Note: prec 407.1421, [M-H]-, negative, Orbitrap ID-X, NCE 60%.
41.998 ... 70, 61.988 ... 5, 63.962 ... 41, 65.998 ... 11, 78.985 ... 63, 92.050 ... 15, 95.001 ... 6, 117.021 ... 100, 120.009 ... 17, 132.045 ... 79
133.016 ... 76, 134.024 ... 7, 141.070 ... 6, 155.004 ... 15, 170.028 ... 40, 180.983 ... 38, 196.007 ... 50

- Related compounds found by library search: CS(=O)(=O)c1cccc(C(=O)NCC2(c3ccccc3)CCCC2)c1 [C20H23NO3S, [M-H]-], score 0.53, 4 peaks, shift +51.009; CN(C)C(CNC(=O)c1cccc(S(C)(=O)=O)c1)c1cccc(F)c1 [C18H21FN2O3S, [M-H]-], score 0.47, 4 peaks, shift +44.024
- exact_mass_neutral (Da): 408.1508
- Assigned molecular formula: C23H24N2O3S
- Major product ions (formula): 196.007 C8H6NO3S-, 132.045 C8H6NO-, 117.021 C7H3NO-, 78.985 CH3O2S-, 41.998 CNO-
- Propose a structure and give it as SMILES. CS(=O)(=O)c1cccc(NC(=O)N2CCC(c3cccc4ccccc34)CC2)c1
